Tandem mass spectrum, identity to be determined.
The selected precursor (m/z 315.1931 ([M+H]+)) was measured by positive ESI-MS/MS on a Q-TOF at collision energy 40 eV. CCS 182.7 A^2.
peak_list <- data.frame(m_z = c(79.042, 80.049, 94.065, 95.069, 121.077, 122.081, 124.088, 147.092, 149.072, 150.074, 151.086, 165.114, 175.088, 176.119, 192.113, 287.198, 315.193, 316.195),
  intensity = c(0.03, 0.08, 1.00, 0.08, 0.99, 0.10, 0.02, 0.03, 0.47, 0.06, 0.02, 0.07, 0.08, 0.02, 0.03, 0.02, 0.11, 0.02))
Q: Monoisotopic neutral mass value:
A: 314.1855
Q: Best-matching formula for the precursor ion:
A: C16H23N6O+
Q: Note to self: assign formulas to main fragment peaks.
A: 149.072 C8H9N2O+, 121.077 C7H9N2+, 80.049 C5H6N+
Q: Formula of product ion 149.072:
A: C8H9N2O+
Q: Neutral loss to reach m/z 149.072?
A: C8H14N4
Q: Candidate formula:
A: C16H22N6O
Q: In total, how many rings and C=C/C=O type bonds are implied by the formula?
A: 9
Q: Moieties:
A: amide, aniline nitrogen, pyridine
Q: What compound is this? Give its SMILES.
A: CC(C)c1nnc2n1CCN(C(=O)c1ccnc(N(C)C)c1)C2
